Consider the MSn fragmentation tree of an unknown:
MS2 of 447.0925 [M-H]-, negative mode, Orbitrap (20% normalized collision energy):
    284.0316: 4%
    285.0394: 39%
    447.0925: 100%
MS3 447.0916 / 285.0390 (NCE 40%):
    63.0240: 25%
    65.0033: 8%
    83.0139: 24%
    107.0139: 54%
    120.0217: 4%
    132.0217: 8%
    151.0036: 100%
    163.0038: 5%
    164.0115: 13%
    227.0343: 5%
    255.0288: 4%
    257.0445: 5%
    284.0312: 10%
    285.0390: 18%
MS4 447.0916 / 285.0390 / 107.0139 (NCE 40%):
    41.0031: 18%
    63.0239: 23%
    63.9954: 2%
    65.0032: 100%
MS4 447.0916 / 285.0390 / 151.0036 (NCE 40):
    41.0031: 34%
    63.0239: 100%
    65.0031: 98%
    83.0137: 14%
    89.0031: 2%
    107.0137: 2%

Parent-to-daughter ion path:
C21H19O11-, minus C6H10O5 gives C15H9O6-, minus C9H6O4 gives C6H3O2-
Formula	C21H20O11
Smiles	O=c1c(O)c(-c2ccc(O)cc2)oc2cc(OC3OC(CO)C(O)C(O)C3O)cc(O)c12
Reported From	Sedum sarmentosum, Maclura pomifera, Maclura cochinchinensis, Wisteria floribunda, among others
